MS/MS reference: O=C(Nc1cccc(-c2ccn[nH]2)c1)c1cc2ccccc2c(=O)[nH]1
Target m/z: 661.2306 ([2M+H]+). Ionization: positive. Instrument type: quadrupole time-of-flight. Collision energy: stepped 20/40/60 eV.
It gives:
127.0869 | 4; 144.0441 | 35 [C9H6NO+]; 162.1019 | 5; 172.0406 | 50 [C10H6NO2+];
313.1091 | 23 [C19H13N4O+]; 331.1194 | 100 [C19H15N4O2+]
Collision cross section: 263.3
